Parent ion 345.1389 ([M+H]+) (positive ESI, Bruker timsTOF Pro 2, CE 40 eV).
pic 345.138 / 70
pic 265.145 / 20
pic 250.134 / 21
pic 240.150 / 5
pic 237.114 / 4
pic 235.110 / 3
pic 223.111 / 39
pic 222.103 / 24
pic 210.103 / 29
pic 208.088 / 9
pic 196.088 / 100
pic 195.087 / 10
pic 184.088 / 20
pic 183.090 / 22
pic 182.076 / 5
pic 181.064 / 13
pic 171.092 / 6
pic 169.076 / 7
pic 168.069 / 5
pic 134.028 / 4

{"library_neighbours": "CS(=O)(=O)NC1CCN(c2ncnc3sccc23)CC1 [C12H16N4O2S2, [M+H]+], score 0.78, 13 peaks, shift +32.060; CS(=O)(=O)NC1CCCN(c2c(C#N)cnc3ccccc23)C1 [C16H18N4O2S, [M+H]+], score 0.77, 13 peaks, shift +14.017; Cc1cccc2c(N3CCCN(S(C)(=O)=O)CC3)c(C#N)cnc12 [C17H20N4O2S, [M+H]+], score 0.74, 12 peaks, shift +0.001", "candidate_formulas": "C17H20N4O2S (+2.7 ppm), C11H22F2N4O4S (-3.9 ppm), C13H26ClFN2O3S (-5.9 ppm), C16H25Cl2F3 (+9.0 ppm); 73 CHNOPSFCl formulas within 10 ppm", "formula": "C17H20N4O2S", "smiles": "Cc1cccc2c(N3CCC(NS(C)(=O)=O)CC3)c(C#N)cnc12"}
